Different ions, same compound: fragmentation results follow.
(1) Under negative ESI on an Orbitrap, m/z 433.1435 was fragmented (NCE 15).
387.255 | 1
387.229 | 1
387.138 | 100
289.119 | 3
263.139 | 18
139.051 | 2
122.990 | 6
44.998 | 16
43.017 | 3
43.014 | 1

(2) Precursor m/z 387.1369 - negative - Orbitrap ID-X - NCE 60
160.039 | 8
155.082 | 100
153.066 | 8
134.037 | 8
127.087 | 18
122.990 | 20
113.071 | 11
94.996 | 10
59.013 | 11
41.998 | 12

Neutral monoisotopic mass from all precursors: 388.1453 from 433.1435 as [M+HCOO]-, 388.1442 from 387.1369 as [M-H]-.
formula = C20H24N2O4S
fragments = from the [M+HCOO]- precursor, 387.138 C20H23N2O4S-; 263.139 C14H19N2O3-; 122.990 C6H3OS-
smiles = s1cccc1CC(=O)N1CCCC1C(=O)NCC(O)c1ccc(OC)cc1
